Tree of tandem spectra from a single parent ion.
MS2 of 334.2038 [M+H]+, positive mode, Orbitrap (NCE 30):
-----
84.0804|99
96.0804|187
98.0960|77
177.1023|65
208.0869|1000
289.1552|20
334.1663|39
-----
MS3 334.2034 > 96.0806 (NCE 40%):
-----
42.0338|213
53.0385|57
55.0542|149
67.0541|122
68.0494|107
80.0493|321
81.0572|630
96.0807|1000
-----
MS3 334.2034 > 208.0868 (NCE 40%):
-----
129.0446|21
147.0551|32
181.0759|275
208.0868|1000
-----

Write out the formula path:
C20H24N5+ -(C14H14N4)-> C6H10N+
C20H24N5+ -(C7H14N2)-> C13H10N3+
Top-ranked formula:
C20H23N5
Give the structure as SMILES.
CN1CCC(CN(C)c2nc(-c3cccnc3)nc3ccccc23)C1
